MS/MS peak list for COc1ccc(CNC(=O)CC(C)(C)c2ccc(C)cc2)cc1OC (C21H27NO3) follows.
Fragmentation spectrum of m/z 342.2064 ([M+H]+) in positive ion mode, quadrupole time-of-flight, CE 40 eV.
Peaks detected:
105.0705/3%;
107.0499/6%;
133.1021/8%;
135.0446/2%;
151.0759/100%
